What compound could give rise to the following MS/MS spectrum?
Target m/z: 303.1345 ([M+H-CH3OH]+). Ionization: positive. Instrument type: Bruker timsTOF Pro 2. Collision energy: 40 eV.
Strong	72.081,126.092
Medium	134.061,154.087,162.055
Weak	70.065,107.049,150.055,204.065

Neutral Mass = 334.1529
Precursor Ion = C16H19N2O4+
Fragments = 134.061 C8H8NO+; 126.092 C7H12NO+; 72.081 C4H10N+
Formula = C17H22N2O5
Rdbe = 8
Groups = ester; amide; lactam; methoxy; benzene ring
Smiles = COC(=O)C(C)(C)N(C)C(=O)CCN1C(=O)COc2ccccc21
